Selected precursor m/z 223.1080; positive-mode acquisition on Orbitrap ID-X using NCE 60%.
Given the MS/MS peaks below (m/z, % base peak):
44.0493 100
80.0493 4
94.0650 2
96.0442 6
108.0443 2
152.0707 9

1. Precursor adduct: [M+H]+
2. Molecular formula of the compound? C11H14N2O3
3. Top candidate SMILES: CNCC(=O)Nc1ccc2c(c1)OCCO2
4. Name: N-(2,3-dihydro-1,4-benzodioxin-6-yl)-2-(methylamino)acetamide
